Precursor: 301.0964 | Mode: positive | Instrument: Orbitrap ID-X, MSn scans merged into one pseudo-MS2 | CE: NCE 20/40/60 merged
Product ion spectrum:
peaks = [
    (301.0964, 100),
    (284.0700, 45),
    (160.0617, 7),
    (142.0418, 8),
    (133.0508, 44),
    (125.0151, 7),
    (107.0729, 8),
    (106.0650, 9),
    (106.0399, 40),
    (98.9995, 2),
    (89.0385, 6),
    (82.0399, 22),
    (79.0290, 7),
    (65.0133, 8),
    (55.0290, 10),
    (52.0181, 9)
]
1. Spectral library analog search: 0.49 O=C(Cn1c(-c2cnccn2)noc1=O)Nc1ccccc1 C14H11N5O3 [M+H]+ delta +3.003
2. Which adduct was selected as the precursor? [M+H]+
3. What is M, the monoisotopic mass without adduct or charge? 300.0890
4. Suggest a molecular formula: C14H13ClN6
5. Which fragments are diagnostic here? 125.0151 = chlorobenzyl
6. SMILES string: CNc1nc(Nc2ccc(C)c(Cl)c2)c2nccnc2n1
